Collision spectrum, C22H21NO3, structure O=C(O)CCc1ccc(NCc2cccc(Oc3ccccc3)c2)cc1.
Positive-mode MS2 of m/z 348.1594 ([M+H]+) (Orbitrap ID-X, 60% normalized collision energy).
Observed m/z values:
{55.0180, 3}
{95.0493, 4}
{106.0653, 3}
{115.0544, 11}
{118.0653, 4}
{119.0731, 4}
{128.0623, 3}
{129.0701, 14}
{145.0650, 3}
{153.0701, 35}
{154.0780, 17}
{155.0858, 43}
{165.0703, 38}
{168.0574, 39}
{178.0865, 5}
{181.0653, 7}
{182.0731, 16}
{183.0809, 100}
{194.0968, 3}
{288.1391, 3}
